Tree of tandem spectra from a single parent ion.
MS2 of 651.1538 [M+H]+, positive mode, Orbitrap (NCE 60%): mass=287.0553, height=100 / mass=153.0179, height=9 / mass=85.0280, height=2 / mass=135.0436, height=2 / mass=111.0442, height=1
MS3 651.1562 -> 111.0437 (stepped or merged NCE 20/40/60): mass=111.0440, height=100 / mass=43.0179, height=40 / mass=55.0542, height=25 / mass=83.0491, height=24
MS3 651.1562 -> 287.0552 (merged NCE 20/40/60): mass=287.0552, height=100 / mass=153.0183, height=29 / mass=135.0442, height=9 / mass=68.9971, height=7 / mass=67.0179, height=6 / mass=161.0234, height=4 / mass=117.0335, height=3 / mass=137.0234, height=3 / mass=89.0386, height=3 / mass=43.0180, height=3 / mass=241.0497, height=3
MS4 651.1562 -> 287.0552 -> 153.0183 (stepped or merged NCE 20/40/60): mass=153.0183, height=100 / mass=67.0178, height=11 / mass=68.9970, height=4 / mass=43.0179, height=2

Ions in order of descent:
C29H31O17+ -(C23H24O15)-> C6H7O2+
C29H31O17+ -(C14H20O11)-> C15H11O6+ -(C8H6O2)-> C7H5O4+
1. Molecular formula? C29H30O17
2. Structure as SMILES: CC(=O)OC1C(O)C(C)OC(OC2C(Oc3cc(O)c4c(=O)cc(-c5ccc(O)c(O)c5)oc4c3)OC(C(=O)O)C(O)C2O)C1O
